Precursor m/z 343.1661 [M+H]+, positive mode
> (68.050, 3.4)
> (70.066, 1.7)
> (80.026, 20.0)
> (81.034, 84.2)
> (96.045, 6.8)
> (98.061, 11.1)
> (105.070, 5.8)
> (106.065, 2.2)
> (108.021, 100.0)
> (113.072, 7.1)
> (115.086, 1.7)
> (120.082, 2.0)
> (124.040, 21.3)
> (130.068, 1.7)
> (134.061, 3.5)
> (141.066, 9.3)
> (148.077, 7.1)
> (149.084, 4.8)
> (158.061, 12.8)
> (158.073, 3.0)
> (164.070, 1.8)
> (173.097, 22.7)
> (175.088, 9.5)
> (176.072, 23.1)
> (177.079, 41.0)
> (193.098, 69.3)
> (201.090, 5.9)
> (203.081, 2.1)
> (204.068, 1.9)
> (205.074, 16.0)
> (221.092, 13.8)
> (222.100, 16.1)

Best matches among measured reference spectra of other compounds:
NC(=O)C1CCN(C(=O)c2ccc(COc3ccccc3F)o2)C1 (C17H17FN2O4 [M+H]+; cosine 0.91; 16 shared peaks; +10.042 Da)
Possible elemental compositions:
C19H22N2O4 (+2.5 ppm), C9H20F2N8O4 (+3.7 ppm), C13H31N2O2PS2 (+6.9 ppm); 56 CHNOPSFCl formulas within 10 ppm
Assigned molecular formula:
C19H22N2O4
Proposed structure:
Cc1ccc(OCc2ccc(C(=O)N3CCC(C(N)=O)C3)o2)c(C)c1
MS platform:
Bruker timsTOF Pro 2
Energy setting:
40 eV
CCS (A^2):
183.2
